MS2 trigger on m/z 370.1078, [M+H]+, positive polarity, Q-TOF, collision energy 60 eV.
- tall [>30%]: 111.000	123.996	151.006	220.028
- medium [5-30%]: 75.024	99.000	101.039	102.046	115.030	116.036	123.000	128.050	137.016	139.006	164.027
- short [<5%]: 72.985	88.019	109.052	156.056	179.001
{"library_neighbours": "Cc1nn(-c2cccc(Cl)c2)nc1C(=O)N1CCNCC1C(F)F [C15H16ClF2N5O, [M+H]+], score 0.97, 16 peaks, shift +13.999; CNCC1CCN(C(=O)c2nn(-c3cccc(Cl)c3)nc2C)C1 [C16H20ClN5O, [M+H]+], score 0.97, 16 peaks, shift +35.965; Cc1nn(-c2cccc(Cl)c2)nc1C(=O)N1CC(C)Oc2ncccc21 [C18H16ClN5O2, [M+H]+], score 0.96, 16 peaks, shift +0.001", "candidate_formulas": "C13H19ClF3N5S (+0.9 ppm), C21H17F2NOS (+1.7 ppm), C18H16ClN5O2 (+3.4 ppm), C14H20N5O3PS (-5.2 ppm), C10H23ClF2N3O5P (-7.2 ppm); 117 CHNOPSFCl formulas within 10 ppm", "formula": "C18H16ClN5O2", "smiles": "Cc1cnc2c(c1)N(C(=O)c1nn(-c3cccc(Cl)c3)nc1C)CCO2"}
